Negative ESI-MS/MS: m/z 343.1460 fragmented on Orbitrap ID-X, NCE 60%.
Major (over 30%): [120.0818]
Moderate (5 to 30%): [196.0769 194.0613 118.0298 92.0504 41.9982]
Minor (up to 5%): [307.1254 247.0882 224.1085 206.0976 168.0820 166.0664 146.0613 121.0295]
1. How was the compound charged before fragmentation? [M-H]-
2. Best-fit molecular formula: C22H20N2O2
3. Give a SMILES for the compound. Cc1cccc(C)c1NC(=O)c1ccccc1NC(=O)c1ccccc1
